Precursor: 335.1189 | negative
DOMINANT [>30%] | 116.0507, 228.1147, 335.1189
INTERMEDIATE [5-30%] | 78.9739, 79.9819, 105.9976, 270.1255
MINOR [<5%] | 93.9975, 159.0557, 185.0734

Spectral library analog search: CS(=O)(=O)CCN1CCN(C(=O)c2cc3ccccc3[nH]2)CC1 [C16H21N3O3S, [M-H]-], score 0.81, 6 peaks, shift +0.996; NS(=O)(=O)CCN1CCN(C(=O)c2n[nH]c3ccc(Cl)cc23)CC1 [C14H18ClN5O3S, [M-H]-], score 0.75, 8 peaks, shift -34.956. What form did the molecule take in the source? [M-H]-. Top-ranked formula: C15H20N4O3S. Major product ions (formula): 228.1147 C13H14N3O-; 116.0507 C8H6N-; 105.9976 C2H4NO2S-; 79.9819 H2NO2S-; 78.9739 HNO2S-. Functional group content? amide, tertiary amine, sulfonamide, benzene ring, indole, piperazine. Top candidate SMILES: O=S(N)(=O)CCN1CCN(C(=O)c2cc3ccccc3[nH]2)CC1. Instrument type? Bruker timsTOF Pro 2. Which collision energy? 20/40/60 eV combined. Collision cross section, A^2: 176.1.
